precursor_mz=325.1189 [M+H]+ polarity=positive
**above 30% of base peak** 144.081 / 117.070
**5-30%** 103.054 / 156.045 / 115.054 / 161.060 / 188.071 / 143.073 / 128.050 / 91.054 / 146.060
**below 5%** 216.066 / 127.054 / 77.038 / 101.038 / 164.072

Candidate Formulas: C18H16N2O4 (+1.9 ppm), C10H20F4N2O3S (-4.5 ppm), C10H21Cl2F3N4 (+6.4 ppm), C9H19F3N2O7 (-8.7 ppm); 61 CHNOPSFCl formulas within 10 ppm
Formula: C18H16N2O4
Precursor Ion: C18H17N2O4+
Fragments: 188.071 C11H10NO2+; 156.045 C10H6NO+; 144.081 C10H10N+; 143.073 C10H9N+; 128.050 C9H6N+
Smiles: COC(=O)c1ccc(-c2nc(Cn3cccc(C)c3=O)co2)cc1
Instrument: Bruker timsTOF Pro 2
Collision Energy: 40 eV
Ccs: 178.4
